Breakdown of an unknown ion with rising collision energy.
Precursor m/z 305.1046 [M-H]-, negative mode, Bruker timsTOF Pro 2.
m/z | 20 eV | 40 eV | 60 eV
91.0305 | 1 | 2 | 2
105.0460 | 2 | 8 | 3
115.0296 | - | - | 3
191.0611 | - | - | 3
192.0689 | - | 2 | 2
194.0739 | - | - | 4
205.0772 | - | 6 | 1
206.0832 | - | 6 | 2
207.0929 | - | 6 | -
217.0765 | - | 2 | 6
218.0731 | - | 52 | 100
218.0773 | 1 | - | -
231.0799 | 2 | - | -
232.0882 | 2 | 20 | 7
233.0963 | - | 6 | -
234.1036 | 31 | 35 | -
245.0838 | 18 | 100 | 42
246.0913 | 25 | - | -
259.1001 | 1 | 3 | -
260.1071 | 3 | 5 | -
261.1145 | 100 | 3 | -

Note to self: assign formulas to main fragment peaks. 261.1145 C16H13N4-; 245.0838 C15H9N4-; 232.0882 C15H10N3-
Formula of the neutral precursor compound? C17H14N4O2
Proposed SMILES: Cn1cc(C=Cc2nc(-c3ccccc3)ncc2C(=O)O)cn1
Name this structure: 4-[2-(1-methyl-1H-pyrazol-4-yl)ethenyl]-2-phenylpyrimidine-5-carboxylic acid
